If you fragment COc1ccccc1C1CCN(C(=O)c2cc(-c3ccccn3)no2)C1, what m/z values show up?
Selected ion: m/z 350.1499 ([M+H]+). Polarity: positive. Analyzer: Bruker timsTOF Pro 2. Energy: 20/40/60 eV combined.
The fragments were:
78.0340 (142), 91.0545 (280), 121.0653 (187), 146.0729 (152), 161.0963 (392), 173.0351 (115), 350.1505 (999)
